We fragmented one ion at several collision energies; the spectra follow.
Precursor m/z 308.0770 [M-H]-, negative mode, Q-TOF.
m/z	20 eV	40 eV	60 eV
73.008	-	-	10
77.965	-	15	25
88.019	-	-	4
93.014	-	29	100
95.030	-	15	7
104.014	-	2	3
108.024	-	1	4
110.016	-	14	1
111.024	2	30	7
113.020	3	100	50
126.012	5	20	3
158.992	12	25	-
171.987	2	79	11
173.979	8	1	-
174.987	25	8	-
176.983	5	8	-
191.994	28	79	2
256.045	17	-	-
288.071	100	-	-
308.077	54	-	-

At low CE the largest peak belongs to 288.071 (C12H15FNO4S-); by high CE, 93.014 (C6H2F-) is largest.
Formula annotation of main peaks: 288.071 C12H15FNO4S-; 256.045 C11H11FNO3S-; 191.994 C6H4F2NO2S-; 171.987 C6H3FNO2S-; 158.992 C6H4FO2S-; 113.020 C6H3F2-; 95.030 C6H4F-; 93.014 C6H2F-
Neutral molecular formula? C12H17F2NO4S
What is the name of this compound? 2-[(2,4-difluorobenzenesulfonamido)methyl]-4-methoxybutan-2-ol
Structure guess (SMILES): COCCC(C)(O)CNS(=O)(=O)c1ccc(F)cc1F
